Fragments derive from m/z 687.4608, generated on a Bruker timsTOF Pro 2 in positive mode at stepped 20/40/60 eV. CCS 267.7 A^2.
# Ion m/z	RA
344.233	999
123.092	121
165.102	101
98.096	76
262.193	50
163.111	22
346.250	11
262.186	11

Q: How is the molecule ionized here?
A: [2M+H]+
Q: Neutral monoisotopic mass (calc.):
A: 343.2260
Q: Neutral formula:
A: C20H29N3O2
Q: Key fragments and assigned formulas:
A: 344.233 C20H30N3O2+, 262.193 C15H24N3O+, 165.102 C9H13N2O+, 123.092 C7H11N2+, 98.096 C6H12N+
Q: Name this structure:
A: 1-[2-(5-methylfuran-2-yl)azepan-1-yl]-3-(1,3,5-trimethyl-1H-pyrazol-4-yl)propan-1-one
Q: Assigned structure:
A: Cc1ccc(C2CCCCCN2C(=O)CCc2c(C)nn(C)c2C)o1
